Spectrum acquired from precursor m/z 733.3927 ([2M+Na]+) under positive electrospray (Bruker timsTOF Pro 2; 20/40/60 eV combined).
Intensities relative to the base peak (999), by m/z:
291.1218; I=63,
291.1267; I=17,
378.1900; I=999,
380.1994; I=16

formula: C19H25N5O2
smiles: O=C(CC1(O)CCCN(c2cc(C)nc(-c3ccccn3)n2)C1)N(C)C
